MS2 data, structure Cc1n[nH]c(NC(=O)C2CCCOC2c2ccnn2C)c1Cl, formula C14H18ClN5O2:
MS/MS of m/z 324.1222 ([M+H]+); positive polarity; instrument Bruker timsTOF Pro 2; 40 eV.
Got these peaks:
- s (30-100%): 95.061	109.040	111.044	121.076	132.033	133.076	147.092	149.108	165.066	193.098
- m (5-30%): 83.060	93.057	94.065	106.065	107.073	108.081	119.060	122.096	134.084	137.071
CCS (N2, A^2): 172.9
